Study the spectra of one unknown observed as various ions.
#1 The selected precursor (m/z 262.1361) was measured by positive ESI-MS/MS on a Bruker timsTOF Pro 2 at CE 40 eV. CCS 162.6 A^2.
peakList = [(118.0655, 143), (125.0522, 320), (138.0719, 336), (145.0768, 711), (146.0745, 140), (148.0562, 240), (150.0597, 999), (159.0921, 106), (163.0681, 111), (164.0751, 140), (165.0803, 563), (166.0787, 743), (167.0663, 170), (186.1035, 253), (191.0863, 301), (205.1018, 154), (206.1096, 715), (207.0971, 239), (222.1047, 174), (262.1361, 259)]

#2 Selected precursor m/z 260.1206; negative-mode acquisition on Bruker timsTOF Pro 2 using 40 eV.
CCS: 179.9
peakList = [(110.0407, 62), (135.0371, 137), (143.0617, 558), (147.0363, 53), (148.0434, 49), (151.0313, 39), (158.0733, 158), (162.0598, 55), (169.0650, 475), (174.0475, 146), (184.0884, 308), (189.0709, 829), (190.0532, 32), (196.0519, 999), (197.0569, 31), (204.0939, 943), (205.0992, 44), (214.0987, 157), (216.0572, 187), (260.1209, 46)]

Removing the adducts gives 261.1288 from 262.1361 as [M+H]+, 261.1279 from 260.1206 as [M-H]-.
{"formula": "C14H16FN3O", "fragments": "from the [M-H]- precursor, 214.0987 C12H12N3O-; 204.0939 C11H11FN3-; 196.0519 C11H6N3O-; 184.0884 C11H10N3-; 110.0407 C6H5FN-", "smiles": "CCC(=O)Nc1ccc(-n2nc(C)cc2C)c(F)c1", "name": "N-[4-(3,5-dimethyl-1H-pyrazol-1-yl)-3-fluorophenyl]propanamide"}
